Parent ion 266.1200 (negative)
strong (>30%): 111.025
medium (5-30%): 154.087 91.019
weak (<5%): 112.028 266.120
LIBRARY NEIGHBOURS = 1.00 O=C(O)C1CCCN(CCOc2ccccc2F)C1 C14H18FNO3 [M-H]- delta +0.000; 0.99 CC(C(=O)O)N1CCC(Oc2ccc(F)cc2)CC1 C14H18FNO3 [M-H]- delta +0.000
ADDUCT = [M-H]-
FORMULA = C14H18FNO3
SMILES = N1(CCCOc2ccc(F)cc2)CCCC1C(=O)O
INSTRUMENT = Bruker timsTOF Pro 2
COLLISION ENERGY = 20/40/60 eV combined
CCS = 163.2
